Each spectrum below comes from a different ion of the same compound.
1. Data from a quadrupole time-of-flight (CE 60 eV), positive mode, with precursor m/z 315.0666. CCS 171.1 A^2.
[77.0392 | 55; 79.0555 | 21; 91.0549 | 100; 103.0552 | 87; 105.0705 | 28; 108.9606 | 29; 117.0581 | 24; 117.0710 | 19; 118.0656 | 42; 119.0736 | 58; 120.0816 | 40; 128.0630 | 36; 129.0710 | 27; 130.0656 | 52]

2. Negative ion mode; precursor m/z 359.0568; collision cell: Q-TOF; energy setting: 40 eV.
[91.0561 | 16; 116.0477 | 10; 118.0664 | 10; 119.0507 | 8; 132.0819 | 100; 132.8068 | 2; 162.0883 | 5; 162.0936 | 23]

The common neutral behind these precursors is 314.0593 from 315.0666 as [M+H]+; 314.0586 from 359.0568 as [M+HCOO]-.
So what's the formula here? C14H16Cl2N2O2. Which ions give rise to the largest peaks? from the [M+H]+ precursor, 130.0656 C9H8N+; 119.0736 C8H9N+; 103.0552 C8H7+; 91.0549 C7H7+; 77.0392 C6H5+. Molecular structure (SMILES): O=C(NCC=C(Cl)Cl)N1CCOC(c2ccccc2)C1.
